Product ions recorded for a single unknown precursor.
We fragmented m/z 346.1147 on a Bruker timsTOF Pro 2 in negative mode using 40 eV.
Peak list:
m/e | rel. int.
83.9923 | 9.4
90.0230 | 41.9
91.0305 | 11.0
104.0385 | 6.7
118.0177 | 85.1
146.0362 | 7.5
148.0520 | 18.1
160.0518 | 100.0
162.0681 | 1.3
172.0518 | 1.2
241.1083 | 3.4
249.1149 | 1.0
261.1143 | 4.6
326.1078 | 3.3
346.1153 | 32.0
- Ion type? [M-H]-
- Can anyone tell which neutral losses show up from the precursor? FH (hydrogen fluoride) to 326.1078
- Neutral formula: C16H18FN5OS
- Output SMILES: CN(CC1CC(F)CN1Cc1nccs1)C(=O)c1c[nH]c(C#N)c1
